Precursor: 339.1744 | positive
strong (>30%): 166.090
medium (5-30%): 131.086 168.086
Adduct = [M+H]+
Candidate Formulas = C17H26N2O3S (+2.1 ppm), C16H31ClO3S (-3.3 ppm), C14H25ClF2N4O (-4.1 ppm), C15H25F3N2OS (+9.3 ppm); 44 CHNOPSFCl formulas within 10 ppm
Formula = C17H26N2O3S
Fragments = 166.090 C6H16NO2S+, 131.086 C10H11+
Smiles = CCN(C(=O)NCc1ccc2c(c1)CCC2)C(C)CS(C)(=O)=O
Instrument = Bruker timsTOF Pro 2
Collision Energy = 20 eV
Ccs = 181.6
